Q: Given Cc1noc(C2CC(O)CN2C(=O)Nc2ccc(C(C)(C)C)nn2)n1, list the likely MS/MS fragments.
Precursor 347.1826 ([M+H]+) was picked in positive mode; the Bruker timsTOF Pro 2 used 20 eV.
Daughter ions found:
# Intense (over 30%)
178.098
# Moderate (5 to 30%)
170.093, 347.182, 86.060
